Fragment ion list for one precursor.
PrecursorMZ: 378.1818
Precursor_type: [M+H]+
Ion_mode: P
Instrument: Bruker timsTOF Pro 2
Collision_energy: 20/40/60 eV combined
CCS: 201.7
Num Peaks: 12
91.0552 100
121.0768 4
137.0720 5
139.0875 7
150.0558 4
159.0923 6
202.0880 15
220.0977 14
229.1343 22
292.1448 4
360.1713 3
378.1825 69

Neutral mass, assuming [M+H]+: 378.1818 - 1.0073 = 377.1745 Da.
Entry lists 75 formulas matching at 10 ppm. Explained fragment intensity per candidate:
C15H23N9OS -0.3 ppm, 98%
C19H24FN3O4 -1.5 ppm, 98%
C22H23N3O3 +1.5 ppm, 100%
C16H24N7O2P +4.3 ppm, 100%
Coverage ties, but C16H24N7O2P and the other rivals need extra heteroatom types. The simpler C22H23N3O3 is right (+1.5 ppm; RDBE 13).
Identify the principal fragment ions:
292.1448 C18H18N3O+, loss of C4H6O2
229.1343 C14H17N2O+, loss of C8H7NO2
220.0977 C12H14NO3+, loss of C10H10N2
202.0880 C12H12NO2+, loss of C10H12N2O
159.0923 C10H11N2+, loss of C12H13NO3
150.0558 C8H8NO2+, loss of C14H16N2O
139.0875 C7H11N2O+, loss of C15H13NO2
137.0720 C7H9N2O+, loss of C15H15NO2
91.0552 C7H7+, loss of C15H17N3O3; benzyl/tropylium
Cleaved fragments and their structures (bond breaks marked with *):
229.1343 *C1CCOC1c1cnn(Cc2ccccc2)c1
220.0977 *C1OCCC1C(=O)Nc1ccc(C)cc1O
202.0880 *c1cc(C)ccc1NC(=O)C1CCOC1*
159.0923 *c1cnn(Cc2ccccc2)c1
The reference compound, Cc1ccc(NC(=O)C2CCOC2c2cnn(Cc3ccccc3)c2)c(O)c1, has the formula C22H23N3O3.
